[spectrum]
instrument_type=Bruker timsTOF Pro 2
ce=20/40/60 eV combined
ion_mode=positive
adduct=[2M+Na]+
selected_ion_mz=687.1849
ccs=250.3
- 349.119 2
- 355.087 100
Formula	C17H14F2N2O3
